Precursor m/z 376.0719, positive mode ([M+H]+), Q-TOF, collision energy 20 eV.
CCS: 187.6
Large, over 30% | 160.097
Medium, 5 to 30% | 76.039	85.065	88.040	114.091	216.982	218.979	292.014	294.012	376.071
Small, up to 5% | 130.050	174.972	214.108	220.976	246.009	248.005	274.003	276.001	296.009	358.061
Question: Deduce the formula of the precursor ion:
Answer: C16H20Cl2NO5+
Question: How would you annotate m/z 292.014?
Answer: C11H12Cl2NO4+
Question: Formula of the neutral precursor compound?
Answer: C16H19Cl2NO5
Question: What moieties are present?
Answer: carboxylic acid; amide; benzene ring; aryl chloride
Question: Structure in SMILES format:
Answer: O=C(O)CN(C(=O)CCOc1ccc(Cl)cc1Cl)C1CCOCC1
